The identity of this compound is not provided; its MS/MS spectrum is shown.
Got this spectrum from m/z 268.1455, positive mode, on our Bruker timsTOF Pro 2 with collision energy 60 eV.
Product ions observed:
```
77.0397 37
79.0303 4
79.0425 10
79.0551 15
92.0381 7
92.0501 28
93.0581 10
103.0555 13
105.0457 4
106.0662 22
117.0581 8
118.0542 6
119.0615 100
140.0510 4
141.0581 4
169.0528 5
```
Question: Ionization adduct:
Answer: [M+H]+
Question: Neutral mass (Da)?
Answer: 267.1372
Question: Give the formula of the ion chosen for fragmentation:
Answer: C16H18N3O+
Question: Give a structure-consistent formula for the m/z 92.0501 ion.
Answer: C6H6N+
Question: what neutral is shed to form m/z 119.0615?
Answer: C9H11NO
Question: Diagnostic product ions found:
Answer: 77.0397 = phenyl
Question: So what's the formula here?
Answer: C16H17N3O
Question: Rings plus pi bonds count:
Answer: 10
Question: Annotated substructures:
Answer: amide; benzene ring; pyrimidine
Question: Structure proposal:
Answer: CCc1ccc(NC(=O)c2ccnc(C3CC3)n2)cc1
